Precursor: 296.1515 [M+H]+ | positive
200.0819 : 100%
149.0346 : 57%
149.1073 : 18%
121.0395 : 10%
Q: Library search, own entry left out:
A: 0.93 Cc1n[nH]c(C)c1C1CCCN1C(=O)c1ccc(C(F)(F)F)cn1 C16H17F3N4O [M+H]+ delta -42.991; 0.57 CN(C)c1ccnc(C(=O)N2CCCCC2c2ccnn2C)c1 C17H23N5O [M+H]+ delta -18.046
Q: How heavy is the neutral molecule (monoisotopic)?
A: 295.1433
Q: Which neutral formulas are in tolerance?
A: C8H19ClFN9 (+2.1 ppm), C16H17N5O (+3.1 ppm), C12H22FNO6 (+3.8 ppm); 11 CHNOPSFCl formulas within 5 ppm
Q: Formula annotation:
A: C16H17N5O
Q: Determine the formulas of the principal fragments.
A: 200.0819 C11H10N3O+; 149.1073 C9H13N2+; 121.0395 C6H5N2O+
Q: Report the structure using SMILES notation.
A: Cc1n[nH]c(C)c1C1CCCN1C(=O)c1ccc(C#N)cn1
Q: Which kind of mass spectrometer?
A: Orbitrap ID-X
Q: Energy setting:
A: 30% (normalized)
